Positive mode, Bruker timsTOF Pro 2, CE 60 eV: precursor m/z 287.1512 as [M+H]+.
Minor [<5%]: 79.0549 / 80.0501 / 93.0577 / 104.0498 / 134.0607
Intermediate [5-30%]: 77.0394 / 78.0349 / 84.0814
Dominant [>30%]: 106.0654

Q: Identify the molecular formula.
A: C15H18N4O2
Q: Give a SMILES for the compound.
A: O=C(CCc1ccncc1)N1CCCCC1c1ncon1
